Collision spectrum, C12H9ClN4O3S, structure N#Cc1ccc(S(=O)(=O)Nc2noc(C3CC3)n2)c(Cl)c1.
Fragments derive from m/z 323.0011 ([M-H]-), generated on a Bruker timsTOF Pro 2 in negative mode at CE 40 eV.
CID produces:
135.995, 100
140.025, 3
151.990, 9
176.003, 8
199.957, 9
239.964, 7
CCS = 178.8
